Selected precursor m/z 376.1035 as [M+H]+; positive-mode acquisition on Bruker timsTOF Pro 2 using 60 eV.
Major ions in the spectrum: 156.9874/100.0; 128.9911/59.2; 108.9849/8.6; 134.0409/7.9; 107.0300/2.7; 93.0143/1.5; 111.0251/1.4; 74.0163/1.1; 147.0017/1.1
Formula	C19H16ClF2N3O
Smiles	N#Cc1cc(F)ccc1CN1CCN(C(=O)c2ccc(F)cc2Cl)CC1
Name	2-{[4-(2-chloro-4-fluorobenzoyl)piperazin-1-yl]methyl}-5-fluorobenzonitrile
